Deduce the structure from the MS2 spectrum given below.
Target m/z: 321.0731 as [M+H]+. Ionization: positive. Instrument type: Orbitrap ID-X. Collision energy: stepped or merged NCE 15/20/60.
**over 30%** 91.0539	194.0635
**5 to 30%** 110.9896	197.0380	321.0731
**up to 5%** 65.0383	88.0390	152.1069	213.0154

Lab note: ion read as [M+H]+, so M = 321.0731 - 1.0073 = 320.0658 Da.
Only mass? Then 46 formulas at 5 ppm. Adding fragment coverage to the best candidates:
C15H16N2O2S2 +1.6 ppm, 100%
C12H17FN2O3S2 -2.0 ppm, 100%
C10H11F3N6OS -2.8 ppm, 99%
Fragment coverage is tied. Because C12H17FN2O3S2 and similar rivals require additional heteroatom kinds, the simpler C15H16N2O2S2 is chosen (+1.6 ppm; RDBE 9).
Fragment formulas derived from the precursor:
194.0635 C10H12NOS+, loss of C5H5NOS
110.9896 C5H3OS+, loss of C10H14N2OS
91.0539 C7H7+, loss of C8H10N2O2S2; benzyl/tropylium
The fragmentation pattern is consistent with N(C(=O)c1cccs1)C(=S)N(CCO)Cc1ccccc1, formula C15H16N2O2S2.
